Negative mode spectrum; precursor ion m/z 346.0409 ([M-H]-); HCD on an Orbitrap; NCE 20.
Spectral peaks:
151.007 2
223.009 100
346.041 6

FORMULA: C16H14ClN3O2S
SMILES: O=C(Cc1csc(Nc2cccc(Cl)c2)n1)NCc1ccco1
